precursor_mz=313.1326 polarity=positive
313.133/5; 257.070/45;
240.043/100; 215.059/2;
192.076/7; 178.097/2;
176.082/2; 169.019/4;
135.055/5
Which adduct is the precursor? [M+H]+. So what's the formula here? C13H20N4O3S. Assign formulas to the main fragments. 257.070 C9H13N4O3S+, 240.043 C9H10N3O3S+. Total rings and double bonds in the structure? 6. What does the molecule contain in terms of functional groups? sulfonamide. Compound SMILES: CCC(C)NS(=O)(=O)c1c(C)[nH]c(C)c1-c1nnc(C)o1. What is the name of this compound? N-(BUTAN-2-YL)-2,5-DIMETHYL-4-(5-METHYL-1,3,4-OXADIAZOL-2-YL)-1H-PYRROLE-3-SULFONAMIDE. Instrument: Orbitrap ID-X. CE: NCE 30.
